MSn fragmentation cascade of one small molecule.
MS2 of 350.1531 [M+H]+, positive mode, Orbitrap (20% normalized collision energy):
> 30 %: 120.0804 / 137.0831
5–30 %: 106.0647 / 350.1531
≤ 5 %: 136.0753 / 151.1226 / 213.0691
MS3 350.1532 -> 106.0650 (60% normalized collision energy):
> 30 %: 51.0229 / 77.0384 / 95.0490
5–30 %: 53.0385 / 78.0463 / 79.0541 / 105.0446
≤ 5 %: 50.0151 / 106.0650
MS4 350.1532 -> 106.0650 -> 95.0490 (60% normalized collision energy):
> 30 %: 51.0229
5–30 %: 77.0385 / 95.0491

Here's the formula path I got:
C17H24N3O3S+ -(C10H16N2O3S)-> C7H8N+
Best-fit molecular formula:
C17H23N3O3S
Which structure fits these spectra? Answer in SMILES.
Cn1cc(S(=O)(=O)N(CCO)c2ccccc2)c(C2CCCC2)n1
